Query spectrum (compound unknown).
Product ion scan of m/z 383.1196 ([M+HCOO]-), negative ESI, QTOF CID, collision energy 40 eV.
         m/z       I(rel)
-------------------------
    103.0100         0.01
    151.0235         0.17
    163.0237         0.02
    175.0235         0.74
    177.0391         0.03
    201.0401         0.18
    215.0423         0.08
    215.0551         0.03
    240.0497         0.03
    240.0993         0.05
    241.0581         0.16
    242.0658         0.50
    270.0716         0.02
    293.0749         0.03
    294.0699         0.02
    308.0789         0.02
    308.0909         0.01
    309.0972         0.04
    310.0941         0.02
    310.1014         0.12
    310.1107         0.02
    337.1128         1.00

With [M+HCOO]- as the ion type, we get M = 383.1196 - 44.9982 = 338.1214.
The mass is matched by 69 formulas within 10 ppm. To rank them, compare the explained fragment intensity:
C13H13F3N8 -0.4 ppm, 100%
C14H18N4O6 -3.7 ppm, 100%
C18H18N4OS +3.7 ppm, 100%
Tie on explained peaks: C13H13F3N8 vs C14H18N4O6. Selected C13H13F3N8 at -0.4 ppm, RDBE 10.
Subformula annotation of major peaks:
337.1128 C13H12F3N8-, loss of formic acid from the adduct (CH2O2)
310.1014 C12H11F3N7-, loss of C2H3NO2
242.0658 C9H7F3N5-, loss of C5H7N3O2
240.0993 C11H10N7-, loss of C3H4F3NO2
201.0401 C7H4F3N4-, loss of C7H10N4O2
Substructure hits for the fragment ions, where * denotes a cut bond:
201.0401 *c1cc(C)nc2nc(C(F)(F)F)nn12
Assigned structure Cc1cc(N2CCn3c(C)nnc3C2)n2nc(C(F)(F)F)nc2n1; molecular formula C13H13F3N8.
